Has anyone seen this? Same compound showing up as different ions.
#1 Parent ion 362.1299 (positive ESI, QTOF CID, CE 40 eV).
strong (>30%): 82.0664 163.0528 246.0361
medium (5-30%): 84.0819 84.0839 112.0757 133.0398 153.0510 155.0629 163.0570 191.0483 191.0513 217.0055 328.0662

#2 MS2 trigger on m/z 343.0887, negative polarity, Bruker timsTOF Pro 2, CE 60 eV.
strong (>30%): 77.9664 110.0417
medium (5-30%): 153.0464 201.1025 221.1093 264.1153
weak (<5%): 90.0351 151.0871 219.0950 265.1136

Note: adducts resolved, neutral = 344.0961 from 362.1299 as [M+NH4]+, 344.0960 from 343.0887 as [M-H]-.
- Composition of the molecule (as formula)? C13H17FN4O4S
- Exercise: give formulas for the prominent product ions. from the [M-H]- precursor, 264.1153 C13H15FN3O2-; 221.1093 C12H14FN2O-; 153.0464 C7H6FN2O-; 110.0417 C6H5FN-; 77.9664 NO2S-
- What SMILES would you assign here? NC(=O)c1cc(NC(=O)C2CCN(S(N)(=O)=O)CC2)ccc1F
